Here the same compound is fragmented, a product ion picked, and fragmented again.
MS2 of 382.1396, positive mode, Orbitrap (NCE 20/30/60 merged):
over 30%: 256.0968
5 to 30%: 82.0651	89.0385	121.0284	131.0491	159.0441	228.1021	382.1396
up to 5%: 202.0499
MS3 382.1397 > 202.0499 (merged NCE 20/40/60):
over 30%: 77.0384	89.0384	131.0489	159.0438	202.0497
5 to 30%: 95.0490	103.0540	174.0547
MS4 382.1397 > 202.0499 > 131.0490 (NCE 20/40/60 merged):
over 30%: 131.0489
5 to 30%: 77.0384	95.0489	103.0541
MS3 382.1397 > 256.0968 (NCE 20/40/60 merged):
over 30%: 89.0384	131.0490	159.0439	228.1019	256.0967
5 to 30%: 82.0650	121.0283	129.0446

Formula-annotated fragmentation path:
C20H20N3O5+ -(C9H12N2O2)-> C11H8NO3+ -(C2HNO2)-> C9H7O+
C20H20N3O5+ -(C5H6N2O2)-> C15H14NO3+
- Adduct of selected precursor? [M+H]+
- Elemental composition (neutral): C20H19N3O5
- Resolved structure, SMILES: COc1cncc(OC2CCCN(C(=O)c3cc(=O)c4ccccc4o3)C2)n1
